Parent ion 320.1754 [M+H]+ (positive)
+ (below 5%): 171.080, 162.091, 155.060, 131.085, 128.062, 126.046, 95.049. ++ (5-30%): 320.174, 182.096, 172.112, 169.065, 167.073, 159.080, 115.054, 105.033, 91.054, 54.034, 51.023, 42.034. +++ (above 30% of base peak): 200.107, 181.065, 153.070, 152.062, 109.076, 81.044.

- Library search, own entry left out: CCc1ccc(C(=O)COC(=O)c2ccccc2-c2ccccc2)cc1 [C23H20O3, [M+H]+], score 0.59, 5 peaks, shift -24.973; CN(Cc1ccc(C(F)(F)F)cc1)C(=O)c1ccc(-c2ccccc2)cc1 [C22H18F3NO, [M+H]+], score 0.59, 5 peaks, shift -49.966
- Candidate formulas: C12H22F5N3O (-0.6 ppm), C20H21N3O (-1.1 ppm), C14H26ClF4N (-2.7 ppm), C9H23F2N5O5 (+4.4 ppm); 11 CHNOPSFCl formulas within 5 ppm
- Composition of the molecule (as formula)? C20H21N3O
- Fragment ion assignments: 181.065 C13H9O+, 153.070 C12H9+, 152.062 C12H8+, 109.076 C6H9N2+, 81.044 C4H5N2+
- Degree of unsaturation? 12
- Please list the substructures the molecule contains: amide, benzene ring, pyrazole
- What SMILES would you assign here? CCn1cc(CN(C)C(=O)c2ccc(-c3ccccc3)cc2)cn1
- Title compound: N-[(1-ethyl-1H-pyrazol-4-yl)methyl]-N-methylbiphenyl-4-carboxamide
- MS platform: Orbitrap ID-X, MSn scans merged into one pseudo-MS2
- Energy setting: stepped or merged NCE 20/30/40/60
